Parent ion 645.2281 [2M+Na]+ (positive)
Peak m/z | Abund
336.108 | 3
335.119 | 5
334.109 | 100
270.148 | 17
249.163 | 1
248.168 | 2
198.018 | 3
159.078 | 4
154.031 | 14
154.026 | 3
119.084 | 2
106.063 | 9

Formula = C15H21NO4S
Groups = carboxylic acid; sulfonamide; benzene ring; piperidine
Smiles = c1cc(CS(=O)(=O)N2CCCCC2C(=O)O)ccc1CC
Name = (2S)-1-[(4-ethylphenyl)methanesulfonyl]piperidine-2-carboxylic acid
Instrument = Bruker timsTOF Pro 2
Collision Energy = 40 eV
Ccs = 251.2
